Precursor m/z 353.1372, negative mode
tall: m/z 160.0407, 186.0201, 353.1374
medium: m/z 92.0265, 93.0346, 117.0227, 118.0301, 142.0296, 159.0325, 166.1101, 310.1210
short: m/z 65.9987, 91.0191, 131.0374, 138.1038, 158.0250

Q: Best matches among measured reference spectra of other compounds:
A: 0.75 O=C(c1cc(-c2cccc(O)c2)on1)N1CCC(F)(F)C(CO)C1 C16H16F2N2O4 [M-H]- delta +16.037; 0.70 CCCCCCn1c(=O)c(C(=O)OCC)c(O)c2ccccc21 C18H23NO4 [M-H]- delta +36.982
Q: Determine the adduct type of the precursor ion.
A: [M-H]-
Q: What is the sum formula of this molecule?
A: C17H18N6O3
Q: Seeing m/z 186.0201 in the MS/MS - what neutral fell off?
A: C7H13N5
Q: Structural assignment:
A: O=C(c1cc(-c2cccc(O)c2)on1)N1CCC(Cc2nnn[nH]2)CC1
Q: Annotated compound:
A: 3-(3-{4-[(1H-1,2,3,4-tetrazol-5-yl)methyl]piperidine-1-carbonyl}-1,2-oxazol-5-yl)phenol
Q: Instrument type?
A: Bruker timsTOF Pro 2
Q: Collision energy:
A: stepped 20/40/60 eV
Q: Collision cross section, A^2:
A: 176.2
